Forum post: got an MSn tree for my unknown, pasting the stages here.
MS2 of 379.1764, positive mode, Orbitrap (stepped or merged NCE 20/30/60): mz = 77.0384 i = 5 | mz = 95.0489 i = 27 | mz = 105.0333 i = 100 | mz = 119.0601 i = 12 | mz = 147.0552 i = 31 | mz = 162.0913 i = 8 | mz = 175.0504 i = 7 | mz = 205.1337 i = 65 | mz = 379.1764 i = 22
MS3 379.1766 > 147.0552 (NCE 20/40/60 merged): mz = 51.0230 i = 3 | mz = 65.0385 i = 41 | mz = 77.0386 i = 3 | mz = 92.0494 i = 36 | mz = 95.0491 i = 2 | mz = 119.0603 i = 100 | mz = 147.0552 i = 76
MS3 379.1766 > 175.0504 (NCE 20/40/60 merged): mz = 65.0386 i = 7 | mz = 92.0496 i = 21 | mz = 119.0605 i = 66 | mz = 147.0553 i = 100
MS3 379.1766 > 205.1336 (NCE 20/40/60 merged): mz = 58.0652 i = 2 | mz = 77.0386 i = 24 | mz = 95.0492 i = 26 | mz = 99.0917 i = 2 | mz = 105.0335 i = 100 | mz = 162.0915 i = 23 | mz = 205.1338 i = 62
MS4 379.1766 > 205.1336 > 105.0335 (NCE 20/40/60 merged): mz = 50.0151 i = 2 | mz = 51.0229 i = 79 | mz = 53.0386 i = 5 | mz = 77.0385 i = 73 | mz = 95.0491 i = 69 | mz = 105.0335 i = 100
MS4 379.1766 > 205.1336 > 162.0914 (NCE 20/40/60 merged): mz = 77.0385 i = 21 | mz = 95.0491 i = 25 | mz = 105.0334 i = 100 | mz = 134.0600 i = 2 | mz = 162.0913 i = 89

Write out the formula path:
C21H23N4O3+ -(C13H16N2O2)-> C8H7N2O+
C21H23N4O3+ -(C12H16N2O)-> C9H7N2O2+
C21H23N4O3+ -(C9H6N2O2)-> C12H17N2O+ -(C5H12N2)-> C7H5O+
C21H23N4O3+ -(C9H6N2O2)-> C12H17N2O+ -(C2H5N)-> C10H12NO+
1. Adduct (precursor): [M+H]+
2. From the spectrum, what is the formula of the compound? C21H22N4O3
3. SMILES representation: O=C(Cn1c(=O)[nH]c2ccccc21)N1CCCN(C(=O)c2ccccc2)CC1
